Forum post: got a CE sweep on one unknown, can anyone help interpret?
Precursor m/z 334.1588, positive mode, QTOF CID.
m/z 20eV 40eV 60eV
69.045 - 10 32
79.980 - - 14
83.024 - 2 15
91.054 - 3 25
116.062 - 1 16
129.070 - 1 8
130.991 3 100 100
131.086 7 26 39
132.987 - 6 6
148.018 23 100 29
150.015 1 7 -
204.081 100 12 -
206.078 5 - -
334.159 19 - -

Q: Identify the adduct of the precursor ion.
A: [M+H]+
Q: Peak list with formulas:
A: 131.086 C10H11+, 130.991 C3H3N2O2S+, 116.062 C9H8+, 91.054 C7H7+, 79.980 H2NO2S+, 69.045 C3H5N2+
Q: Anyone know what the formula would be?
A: C17H23N3O2S
Q: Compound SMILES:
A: Cc1ccc2c(c1)CCC2NS(=O)(=O)c1cnn(CC(C)C)c1
Q: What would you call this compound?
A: N-(5-methyl-2,3-dihydro-1H-inden-1-yl)-1-(2-methylpropyl)-1H-pyrazole-4-sulfonamide
